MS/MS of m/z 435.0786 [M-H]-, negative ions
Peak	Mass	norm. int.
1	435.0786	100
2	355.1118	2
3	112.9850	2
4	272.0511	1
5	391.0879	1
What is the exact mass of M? 436.0860. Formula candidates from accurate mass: C20H21ClN2O5S (-0.2 ppm), C23H14F2N2O5 (-2.8 ppm), C11H21ClF4N2O9 (-3.0 ppm), C25H18ClFO4 (-4.3 ppm); 166 CHNOPSFCl formulas within 5 ppm. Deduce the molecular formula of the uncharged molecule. C20H21ClN2O5S. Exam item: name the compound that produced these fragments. 2-[5-(Azepane-1-sulfonyl)-2-chloro-benzoylamino]-benzoic acid. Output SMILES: N1(S(=O)(=O)c2ccc(Cl)c(C(=O)Nc3ccccc3C(=O)O)c2)CCCCCC1. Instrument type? Orbitrap ID-X. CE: 20% (normalized).
